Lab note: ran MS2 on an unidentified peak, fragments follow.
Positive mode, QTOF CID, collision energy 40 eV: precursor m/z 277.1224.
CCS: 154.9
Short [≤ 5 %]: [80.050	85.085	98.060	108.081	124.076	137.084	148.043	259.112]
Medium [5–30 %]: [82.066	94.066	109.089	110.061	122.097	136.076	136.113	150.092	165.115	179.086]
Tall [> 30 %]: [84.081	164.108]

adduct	[M+H]+
fragments	165.115 C10H15NO+; 164.108 C10H14NO+; 150.092 C9H12NO+; 136.113 C9H14N+; 136.076 C8H10NO+; 110.061 C6H8NO+; 94.066 C6H8N+; 84.081 C5H10N+
formula	C11H20N2O4S
groups	amide, alcohol, sulfonamide, piperidine
smiles	CNS(=O)(=O)C1CCCN(C(=O)C2(O)CCC2)C1
name	1-(1-hydroxycyclobutanecarbonyl)-N-methylpiperidine-3-sulfonamide
